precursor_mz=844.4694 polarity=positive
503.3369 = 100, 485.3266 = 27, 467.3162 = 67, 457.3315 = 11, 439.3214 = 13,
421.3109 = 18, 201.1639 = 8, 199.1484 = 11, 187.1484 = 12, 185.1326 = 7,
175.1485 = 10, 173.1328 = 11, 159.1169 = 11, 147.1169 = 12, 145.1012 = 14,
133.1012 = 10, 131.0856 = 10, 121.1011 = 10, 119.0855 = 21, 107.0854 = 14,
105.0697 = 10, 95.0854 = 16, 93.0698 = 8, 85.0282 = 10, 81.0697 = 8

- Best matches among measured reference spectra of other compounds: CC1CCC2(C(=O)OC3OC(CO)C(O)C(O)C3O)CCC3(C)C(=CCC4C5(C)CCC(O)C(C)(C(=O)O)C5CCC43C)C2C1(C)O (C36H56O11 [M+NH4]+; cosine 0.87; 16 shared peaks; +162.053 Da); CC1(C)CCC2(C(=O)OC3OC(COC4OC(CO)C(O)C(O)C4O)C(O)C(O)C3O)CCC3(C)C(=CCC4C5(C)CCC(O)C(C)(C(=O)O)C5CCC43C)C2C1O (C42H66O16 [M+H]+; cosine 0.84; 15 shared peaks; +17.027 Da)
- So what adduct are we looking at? [M+NH4]+
- Enter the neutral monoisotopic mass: 826.4351
- Composition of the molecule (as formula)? C42H66O16
- Count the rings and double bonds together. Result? 10
- Class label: Lipids and lipid-like molecules > Prenol lipids > Terpene glycosides
- What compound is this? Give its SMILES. CC1CCC2(C(=O)OC3OC(COC4OC(CO)C(O)C(O)C4O)C(O)C(O)C3O)CCC3(C)C(=CCC4C5(C)CCC(O)C(C)(C(=O)O)C5CCC43C)C2C1(C)O
- Instrument: Orbitrap ID-X, MSn scans merged into one pseudo-MS2
- Energy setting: stepped or merged NCE 15/20/40/60
